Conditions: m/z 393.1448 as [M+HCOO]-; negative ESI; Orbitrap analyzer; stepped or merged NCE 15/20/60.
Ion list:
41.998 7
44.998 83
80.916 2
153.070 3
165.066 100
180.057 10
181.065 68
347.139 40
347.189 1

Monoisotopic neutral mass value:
348.1474
m/z 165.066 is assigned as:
C8H9N2O2-
Structurally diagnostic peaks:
41.998 = cyanate
What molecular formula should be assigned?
C21H20N2O3
Total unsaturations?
13
Structure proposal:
Cn1cccc1C(O)CNC(=O)C1c2ccccc2Oc2ccccc21
